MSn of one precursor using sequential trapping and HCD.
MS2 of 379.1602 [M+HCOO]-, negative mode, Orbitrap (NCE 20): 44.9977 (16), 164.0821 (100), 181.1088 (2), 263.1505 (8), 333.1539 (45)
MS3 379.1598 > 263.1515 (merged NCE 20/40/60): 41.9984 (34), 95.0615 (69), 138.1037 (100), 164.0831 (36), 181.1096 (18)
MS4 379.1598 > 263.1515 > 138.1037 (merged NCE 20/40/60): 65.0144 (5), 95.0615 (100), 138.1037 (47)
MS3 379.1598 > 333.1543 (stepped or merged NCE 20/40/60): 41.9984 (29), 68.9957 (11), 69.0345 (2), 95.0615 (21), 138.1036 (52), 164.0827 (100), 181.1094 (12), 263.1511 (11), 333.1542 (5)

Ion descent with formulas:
C15H22F3N4O4- -(C2H3F3O2)-> C13H19N4O2- -(C6H7NO2)-> C7H12N3-
C15H22F3N4O4- -(CH2O2)-> C14H20F3N4O2-
Question: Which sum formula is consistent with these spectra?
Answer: C14H21F3N4O2
Question: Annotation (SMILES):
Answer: Cc1cc(CC(C)NC(=O)N2CCC(O)(C(F)(F)F)CC2)n[nH]1
